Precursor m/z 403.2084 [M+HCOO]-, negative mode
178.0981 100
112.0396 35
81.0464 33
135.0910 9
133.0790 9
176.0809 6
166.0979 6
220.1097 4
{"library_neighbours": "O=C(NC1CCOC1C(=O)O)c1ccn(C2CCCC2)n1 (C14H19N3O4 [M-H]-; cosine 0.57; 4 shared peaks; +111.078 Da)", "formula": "C18H26N6O2", "fragments": "220.1097 C11H14N3O2-, 178.0981 C9H12N3O-, 166.0979 C8H12N3O-, 135.0910 C8H11N2-, 133.0790 C8H9N2-, 112.0396 C5H6NO2-, 81.0464 C4H5N2-", "smiles": "CCN1C(=O)CCC(C(=O)NCc2cn(C)nc2C)C1c1ccnn1C", "instrument": "Bruker timsTOF Pro 2", "collision_energy": "60 eV", "ccs": "193.7"}
